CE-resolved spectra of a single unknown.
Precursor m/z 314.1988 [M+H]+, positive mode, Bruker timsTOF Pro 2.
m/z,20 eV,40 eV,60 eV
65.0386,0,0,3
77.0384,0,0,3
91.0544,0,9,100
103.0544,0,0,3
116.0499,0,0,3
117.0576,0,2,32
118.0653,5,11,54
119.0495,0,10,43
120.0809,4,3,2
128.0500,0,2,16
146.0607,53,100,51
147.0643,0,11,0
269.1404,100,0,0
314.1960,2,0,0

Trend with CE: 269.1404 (C15H17N4O+) dominant early, 91.0544 (C7H7+) dominant late.
Question: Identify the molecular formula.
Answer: C17H23N5O
Question: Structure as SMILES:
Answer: N1(C(=O)NCC(c2cnn(C)c2)N(C)C)Cc2ccccc2C1
